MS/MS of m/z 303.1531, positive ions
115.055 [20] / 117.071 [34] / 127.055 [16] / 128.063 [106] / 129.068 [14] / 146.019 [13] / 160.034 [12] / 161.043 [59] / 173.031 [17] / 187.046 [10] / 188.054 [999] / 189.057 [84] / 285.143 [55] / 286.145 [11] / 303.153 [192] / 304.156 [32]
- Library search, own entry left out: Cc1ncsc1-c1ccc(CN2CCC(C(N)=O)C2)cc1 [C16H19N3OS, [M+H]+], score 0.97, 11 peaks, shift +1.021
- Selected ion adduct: [M+H]+
- Neutral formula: C17H22N2OS
- Identify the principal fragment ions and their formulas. 285.143 C17H21N2S+, 188.054 C11H10NS+, 128.063 C10H8+, 117.071 C9H9+
- SMILES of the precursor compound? Cc1ncsc1-c1ccc(CN2CCCC(C)(O)C2)cc1
- Instrument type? Bruker timsTOF Pro 2
- Energy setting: stepped 20/40/60 eV
- CCS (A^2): 177.8
